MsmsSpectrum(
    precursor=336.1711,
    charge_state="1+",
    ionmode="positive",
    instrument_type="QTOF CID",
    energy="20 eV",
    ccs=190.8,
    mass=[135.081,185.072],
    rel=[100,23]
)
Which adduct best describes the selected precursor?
[M+H]+
What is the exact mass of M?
335.1634
Formula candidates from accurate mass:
C13H26F4NO2P (+0.3 ppm), C20H21N3O2 (+1.3 ppm), C17H25ClF3N (+3.2 ppm), C18H26NO3P (-3.6 ppm), C16H27ClFNO3 (-7.5 ppm); 37 CHNOPSFCl formulas within 10 ppm
Neutral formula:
C20H21N3O2
What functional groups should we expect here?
amide; methoxy; benzene ring; pyrazole
Write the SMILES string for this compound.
COc1ccc(CNC(=O)c2ccc(-n3cc(C)cn3)cc2)cc1C
